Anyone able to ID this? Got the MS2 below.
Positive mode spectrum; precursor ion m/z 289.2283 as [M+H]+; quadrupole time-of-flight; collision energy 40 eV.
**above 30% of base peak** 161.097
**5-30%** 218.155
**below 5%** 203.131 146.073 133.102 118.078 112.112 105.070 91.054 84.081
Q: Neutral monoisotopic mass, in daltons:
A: 288.2202
Q: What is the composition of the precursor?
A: C18H29N2O+
Q: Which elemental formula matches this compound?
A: C18H28N2O
Q: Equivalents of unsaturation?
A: 6
Q: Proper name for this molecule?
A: 4-tert-butyl-N-[3-(pyrrolidin-1-yl)propyl]benzamide
Q: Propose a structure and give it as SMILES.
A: CC(C)(C)c1ccc(C(=O)NCCCN2CCCC2)cc1
